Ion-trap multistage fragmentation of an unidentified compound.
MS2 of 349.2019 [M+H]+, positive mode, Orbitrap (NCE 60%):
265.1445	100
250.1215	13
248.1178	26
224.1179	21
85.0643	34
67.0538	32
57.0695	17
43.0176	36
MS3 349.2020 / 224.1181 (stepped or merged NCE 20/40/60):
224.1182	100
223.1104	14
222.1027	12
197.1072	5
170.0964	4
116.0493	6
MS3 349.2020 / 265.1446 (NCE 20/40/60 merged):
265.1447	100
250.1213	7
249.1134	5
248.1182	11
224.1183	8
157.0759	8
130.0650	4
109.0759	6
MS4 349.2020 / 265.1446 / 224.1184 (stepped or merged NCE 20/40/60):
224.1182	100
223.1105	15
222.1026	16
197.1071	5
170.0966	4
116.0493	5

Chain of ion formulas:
C21H25N4O+, minus C7H11NO gives C14H14N3+
C21H25N4O+, minus C5H8O gives C16H17N4+, minus C2H3N gives C14H14N3+
1. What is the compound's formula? C21H24N4O
2. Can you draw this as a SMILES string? Cc1nn2c(NCC3CCCO3)c3c(nc2c1-c1ccccc1)CCC3
